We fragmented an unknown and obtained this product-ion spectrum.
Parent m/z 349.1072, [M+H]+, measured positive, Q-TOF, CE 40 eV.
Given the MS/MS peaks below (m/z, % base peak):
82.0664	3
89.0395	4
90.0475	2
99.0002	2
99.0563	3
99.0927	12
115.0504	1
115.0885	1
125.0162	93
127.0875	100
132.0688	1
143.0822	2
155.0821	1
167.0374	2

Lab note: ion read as [M+H]+, so M = 349.1072 - 1.0073 = 348.0999 Da.
109 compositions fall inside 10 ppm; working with C16H17ClN4O3 (+2.9 ppm; RDBE 10).
The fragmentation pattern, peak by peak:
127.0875 C6H11N2O+, loss of C10H7ClN2O2
125.0162 C7H6Cl+, loss of C9H12N4O3; chlorobenzyl
99.0927 C5H11N2+, loss of C11H7ClN2O3
99.0563 C4H7N2O+, loss of C12H11ClN2O2
89.0395 C7H5+, loss of C9H13ClN4O3
Fragment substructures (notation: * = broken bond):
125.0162 *Cc1ccccc1Cl
99.0563 *Cc1noc(C*)n1
89.0395 *Cc1ccccc1*
ID: CCN1CCN(Cc2nc(Cc3ccccc3Cl)no2)C(=O)C1=O  FORMULA: C16H17ClN4O3
